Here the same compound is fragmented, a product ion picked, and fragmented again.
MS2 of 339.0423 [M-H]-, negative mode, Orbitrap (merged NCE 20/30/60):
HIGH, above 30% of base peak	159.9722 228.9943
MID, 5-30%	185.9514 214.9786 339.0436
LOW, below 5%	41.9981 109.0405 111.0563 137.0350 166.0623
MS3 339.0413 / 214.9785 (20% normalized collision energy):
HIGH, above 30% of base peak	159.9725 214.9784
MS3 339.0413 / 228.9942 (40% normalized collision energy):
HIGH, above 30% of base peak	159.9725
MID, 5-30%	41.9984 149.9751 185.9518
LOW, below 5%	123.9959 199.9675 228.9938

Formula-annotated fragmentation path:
C14H13Cl2N4O2-, minus C6H8N2O gives C8H5Cl2N2O-
C14H13Cl2N4O2-, minus C5H6N2O gives C9H7Cl2N2O-
{"formula": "C14H14Cl2N4O2", "smiles": "Cc1noc(C2CN(CC(=O)Nc3ccc(Cl)c(Cl)c3)C2)n1"}
